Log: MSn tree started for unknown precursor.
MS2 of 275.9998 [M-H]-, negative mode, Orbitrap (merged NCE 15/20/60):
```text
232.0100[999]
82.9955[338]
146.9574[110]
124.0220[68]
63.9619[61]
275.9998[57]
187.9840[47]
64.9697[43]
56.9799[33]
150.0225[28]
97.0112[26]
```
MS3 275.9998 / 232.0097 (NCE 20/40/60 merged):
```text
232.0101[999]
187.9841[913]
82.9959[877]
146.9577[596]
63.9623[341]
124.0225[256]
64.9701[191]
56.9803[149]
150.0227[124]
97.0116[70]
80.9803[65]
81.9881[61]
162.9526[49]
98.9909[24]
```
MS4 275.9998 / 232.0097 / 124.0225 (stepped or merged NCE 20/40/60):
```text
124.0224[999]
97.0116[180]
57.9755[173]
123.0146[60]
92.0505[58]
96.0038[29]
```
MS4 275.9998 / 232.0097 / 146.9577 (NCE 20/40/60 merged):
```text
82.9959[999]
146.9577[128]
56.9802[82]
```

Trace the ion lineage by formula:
C9H10NO5S2-, minus CO2 gives C8H10NO3S2-, minus C4H7NO gives C4H3O2S2-
Question: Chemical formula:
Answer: C9H11NO5S2
Question: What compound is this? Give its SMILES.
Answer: O=C(O)c1cc(S(=O)(=O)N2CCOCC2)cs1
